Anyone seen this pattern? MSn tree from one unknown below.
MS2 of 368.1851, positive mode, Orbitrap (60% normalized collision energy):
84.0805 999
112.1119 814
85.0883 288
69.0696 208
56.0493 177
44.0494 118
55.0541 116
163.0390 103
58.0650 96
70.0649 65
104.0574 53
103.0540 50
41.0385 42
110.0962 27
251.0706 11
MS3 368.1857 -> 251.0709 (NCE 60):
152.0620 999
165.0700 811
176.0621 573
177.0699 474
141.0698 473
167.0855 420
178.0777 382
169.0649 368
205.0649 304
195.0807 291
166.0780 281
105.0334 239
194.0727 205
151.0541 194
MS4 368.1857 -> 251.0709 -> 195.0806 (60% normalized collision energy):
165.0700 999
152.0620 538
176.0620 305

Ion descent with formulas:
C22H26NO4+ -(C6H15NO)-> C16H11O3+ -(C2O2)-> C14H11O+
Adduct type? [M+H]+. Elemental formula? C22H25NO4. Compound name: Pitofenone. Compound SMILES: COC(=O)c1ccccc1C(=O)c1ccc(OCCN2CCCCC2)cc1.
